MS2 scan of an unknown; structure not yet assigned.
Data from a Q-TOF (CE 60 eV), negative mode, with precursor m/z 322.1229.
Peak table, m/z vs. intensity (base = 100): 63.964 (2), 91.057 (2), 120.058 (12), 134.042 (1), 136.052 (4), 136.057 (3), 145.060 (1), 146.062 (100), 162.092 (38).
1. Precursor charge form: [M-H]-
2. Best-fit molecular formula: C15H21N3O3S
3. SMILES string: CCc1nn(C)cc1NS(=O)(=O)c1cc(C)c(OC)cc1C
4. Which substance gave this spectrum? N-(3-ethyl-1-methyl-1H-pyrazol-4-yl)-4-methoxy-2,5-dimethylbenzene-1-sulfonamide
